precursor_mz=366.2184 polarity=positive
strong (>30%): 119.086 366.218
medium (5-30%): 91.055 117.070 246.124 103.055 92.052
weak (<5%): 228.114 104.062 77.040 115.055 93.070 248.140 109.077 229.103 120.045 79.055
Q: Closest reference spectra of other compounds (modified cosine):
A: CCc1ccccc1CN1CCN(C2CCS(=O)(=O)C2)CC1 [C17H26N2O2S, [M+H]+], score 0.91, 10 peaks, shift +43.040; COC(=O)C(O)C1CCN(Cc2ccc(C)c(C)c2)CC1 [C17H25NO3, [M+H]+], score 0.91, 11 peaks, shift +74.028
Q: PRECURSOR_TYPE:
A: [M+H]+
Q: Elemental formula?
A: C22H27N3O2
Q: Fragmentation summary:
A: 246.124 C13H16N3O2+, 119.086 C9H11+, 117.070 C9H9+, 103.055 C8H7+, 91.055 C7H7+
Q: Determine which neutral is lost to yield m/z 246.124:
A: C9H12
Q: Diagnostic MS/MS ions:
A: 91.055 = benzyl/tropylium; 77.040 = phenyl
Q: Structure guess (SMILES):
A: CCc1ccccc1CN1CC2OCCN(C(=O)c3ncccc3C)C2C1
Q: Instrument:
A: Bruker timsTOF Pro 2
Q: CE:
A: 20/40/60 eV combined
Q: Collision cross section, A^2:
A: 191.5
